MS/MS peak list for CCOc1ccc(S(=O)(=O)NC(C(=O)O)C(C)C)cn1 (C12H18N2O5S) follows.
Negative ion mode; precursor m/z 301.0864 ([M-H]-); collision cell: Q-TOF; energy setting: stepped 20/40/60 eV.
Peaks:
76.0192 153
93.0220 74
108.0332 85
122.0613 635
173.0025 212
186.0232 999
201.0342 626
301.0868 609
Collision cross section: 169.7
